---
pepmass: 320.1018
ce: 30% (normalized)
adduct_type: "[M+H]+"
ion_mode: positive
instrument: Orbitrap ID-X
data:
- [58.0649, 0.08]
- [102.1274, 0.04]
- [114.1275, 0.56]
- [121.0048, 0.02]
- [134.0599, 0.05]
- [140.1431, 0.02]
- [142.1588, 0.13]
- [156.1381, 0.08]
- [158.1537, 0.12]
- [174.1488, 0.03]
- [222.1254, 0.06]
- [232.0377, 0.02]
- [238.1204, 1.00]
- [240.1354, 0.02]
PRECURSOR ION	C9H24NO7P2+
FORMULA	C9H23NO7P2
GROUPS	alcohol; tertiary amine
NAME	Ibandronic Acid
SMILES	CCCCCN(C)CCC(O)(P(=O)(O)O)P(=O)(O)O
